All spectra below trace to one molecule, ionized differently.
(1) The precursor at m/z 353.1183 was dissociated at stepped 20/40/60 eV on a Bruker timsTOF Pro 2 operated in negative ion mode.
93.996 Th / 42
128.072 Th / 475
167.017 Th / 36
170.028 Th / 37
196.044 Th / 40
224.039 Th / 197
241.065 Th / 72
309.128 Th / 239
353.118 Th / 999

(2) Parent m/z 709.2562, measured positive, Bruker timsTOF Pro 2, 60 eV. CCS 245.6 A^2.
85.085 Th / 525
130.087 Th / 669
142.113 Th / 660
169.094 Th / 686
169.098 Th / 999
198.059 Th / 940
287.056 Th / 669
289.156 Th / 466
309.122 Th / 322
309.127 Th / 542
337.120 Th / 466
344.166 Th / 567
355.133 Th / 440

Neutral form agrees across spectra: 354.1256 from 353.1183 as [M-H]-; 354.1245 from 709.2562 as [2M+H]+.
Formula: C16H22N2O5S
Fragments: from the [M-H]- precursor, 309.128 C15H21N2O3S-, 241.065 C10H13N2O3S-, 224.039 C10H10NO3S-, 128.072 C6H10NO2-, 93.996 CH4NO2S-
Smiles: CNS(=O)(=O)c1ccc(CCC(=O)N2CCCC(C(=O)O)C2)cc1
Name: 1-{3-[4-(methylsulfamoyl)phenyl]propanoyl}piperidine-3-carboxylic acid
